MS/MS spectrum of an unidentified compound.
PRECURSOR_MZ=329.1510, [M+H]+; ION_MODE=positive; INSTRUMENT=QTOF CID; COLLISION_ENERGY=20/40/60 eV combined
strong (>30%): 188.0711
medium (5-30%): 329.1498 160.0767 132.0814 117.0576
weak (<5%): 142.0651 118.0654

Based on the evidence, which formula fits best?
C18H20N2O4
Proposed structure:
C1CC2C(C(=O)O)CC1N2C(=O)c1ccc2c(c1)CCC(=O)N2C
